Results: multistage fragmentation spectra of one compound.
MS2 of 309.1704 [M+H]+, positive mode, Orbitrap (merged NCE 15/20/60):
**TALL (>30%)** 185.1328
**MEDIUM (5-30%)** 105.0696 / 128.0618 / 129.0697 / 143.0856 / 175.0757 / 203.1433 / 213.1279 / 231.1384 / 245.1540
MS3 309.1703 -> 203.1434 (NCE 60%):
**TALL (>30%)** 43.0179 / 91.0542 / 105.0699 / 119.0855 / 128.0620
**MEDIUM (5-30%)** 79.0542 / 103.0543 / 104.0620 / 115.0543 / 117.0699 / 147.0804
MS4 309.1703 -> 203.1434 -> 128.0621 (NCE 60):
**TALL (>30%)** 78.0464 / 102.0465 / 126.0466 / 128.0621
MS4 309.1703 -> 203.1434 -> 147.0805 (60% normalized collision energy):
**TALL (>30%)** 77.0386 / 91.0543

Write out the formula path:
C17H25O5+ -(C3H6O4)-> C14H19O+ -(C4H11O)-> C10H8+
C17H25O5+ -(C3H6O4)-> C14H19O+ -(C4H8)-> C10H11O+
What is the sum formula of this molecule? C17H24O5
NP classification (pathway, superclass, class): Terpenoids > Sesquiterpenoids > Germacrane sesquiterpenoids
Structure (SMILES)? C=C1C(=O)OC2CC(C)=C(C(C)CCCOC(C)=O)C(O)C12
Q: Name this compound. Inulicin
